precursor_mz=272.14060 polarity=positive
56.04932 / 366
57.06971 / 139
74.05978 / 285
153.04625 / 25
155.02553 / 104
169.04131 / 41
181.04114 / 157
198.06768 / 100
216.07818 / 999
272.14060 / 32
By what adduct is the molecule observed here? [M+H]+. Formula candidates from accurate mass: C8H17N9S (+2.1 ppm), C14H22ClNO2 (-2.2 ppm), C7H19ClFN7O (+3.5 ppm); 10 CHNOPSFCl formulas within 5 ppm. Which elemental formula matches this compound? C14H22ClNO2. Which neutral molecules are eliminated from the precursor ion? C4H8 (butene) to 216.07818. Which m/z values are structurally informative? 57.06971 = butyl cation. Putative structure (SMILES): Cc1ccc(Cl)c(OCC(O)CNC(C)(C)C)c1. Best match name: Bupranolol. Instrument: Orbitrap ID-X. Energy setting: NCE 30.
